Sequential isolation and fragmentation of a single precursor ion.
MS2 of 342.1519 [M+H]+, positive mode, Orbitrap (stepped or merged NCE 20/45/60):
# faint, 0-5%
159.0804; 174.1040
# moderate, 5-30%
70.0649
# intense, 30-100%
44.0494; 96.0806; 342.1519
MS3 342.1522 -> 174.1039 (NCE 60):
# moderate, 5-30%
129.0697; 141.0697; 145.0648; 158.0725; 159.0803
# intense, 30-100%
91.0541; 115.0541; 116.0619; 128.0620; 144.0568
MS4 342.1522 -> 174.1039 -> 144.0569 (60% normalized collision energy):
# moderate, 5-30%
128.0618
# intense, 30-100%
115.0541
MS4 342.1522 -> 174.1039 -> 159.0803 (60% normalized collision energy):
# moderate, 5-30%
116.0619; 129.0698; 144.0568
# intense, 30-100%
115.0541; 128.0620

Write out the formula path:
C20H24NO2S+ -(C8H10NOS)-> C12H14O+ -(C2H6)-> C10H8O+
C20H24NO2S+ -(C8H10NOS)-> C12H14O+ -(CH3)-> C11H11O+
- Molecular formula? C20H23NO2S
- Putative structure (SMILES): COc1ccc2c(c1)C(C1CCN(C)CC1)Oc1ccccc1S2
- Proposed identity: methyl 11-(1-methyl-4-piperidinyl)-11H-dibenzo[b,e][1,4]oxathiepin-2-yl ether
